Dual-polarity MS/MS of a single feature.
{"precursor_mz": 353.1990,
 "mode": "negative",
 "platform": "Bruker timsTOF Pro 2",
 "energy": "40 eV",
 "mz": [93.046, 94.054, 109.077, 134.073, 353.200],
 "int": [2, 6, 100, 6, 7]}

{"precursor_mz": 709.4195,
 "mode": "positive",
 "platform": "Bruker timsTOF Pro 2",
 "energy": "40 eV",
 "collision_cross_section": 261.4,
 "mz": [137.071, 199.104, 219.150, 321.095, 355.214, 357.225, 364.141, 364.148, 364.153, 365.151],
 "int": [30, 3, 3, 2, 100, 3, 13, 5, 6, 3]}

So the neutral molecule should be 354.2063 from 353.1990 as [M-H]-; 354.2061 from 709.4195 as [2M+H]+.
Formula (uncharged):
C20H26N4O2
Major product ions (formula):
from the [2M+H]+ precursor, 355.214 C20H27N4O2+; 137.071 C7H9N2O+
Proposed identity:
N-[1-(3-phenylpropanoyl)pyrrolidin-3-yl]-5-(propan-2-yl)-1H-pyrazole-4-carboxamide
Assigned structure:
CC(C)c1[nH]ncc1C(=O)NC1CCN(C(=O)CCc2ccccc2)C1
